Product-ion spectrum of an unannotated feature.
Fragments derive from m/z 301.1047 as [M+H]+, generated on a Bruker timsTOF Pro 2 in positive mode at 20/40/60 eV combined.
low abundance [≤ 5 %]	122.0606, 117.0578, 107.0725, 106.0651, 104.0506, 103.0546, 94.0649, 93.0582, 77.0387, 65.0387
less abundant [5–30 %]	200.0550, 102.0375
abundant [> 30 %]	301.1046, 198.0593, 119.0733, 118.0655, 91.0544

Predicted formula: C13H20N2O2S2
Best-matching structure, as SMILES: Cc1c(CN2CCSCC2)cccc1NS(C)(=O)=O
